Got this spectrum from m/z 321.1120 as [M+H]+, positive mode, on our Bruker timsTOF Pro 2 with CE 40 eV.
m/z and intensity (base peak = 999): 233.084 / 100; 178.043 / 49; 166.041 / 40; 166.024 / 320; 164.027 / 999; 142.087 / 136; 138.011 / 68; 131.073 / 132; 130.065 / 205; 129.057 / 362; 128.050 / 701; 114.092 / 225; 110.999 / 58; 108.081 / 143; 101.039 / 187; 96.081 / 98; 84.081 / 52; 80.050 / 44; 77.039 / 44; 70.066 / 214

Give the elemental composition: C15H17ClN4O2
SMILES: c1cc(-n2cc(CN3CCCC3C(=O)OC)nn2)ccc1Cl
What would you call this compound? methyl 1-{[1-(4-chlorophenyl)-1H-1,2,3-triazol-4-yl]methyl}pyrrolidine-2-carboxylate
